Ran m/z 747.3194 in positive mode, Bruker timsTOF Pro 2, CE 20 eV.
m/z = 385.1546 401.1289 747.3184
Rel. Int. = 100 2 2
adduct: [2M+Na]+
neutral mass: 362.1642
formula: C19H23FN2O4
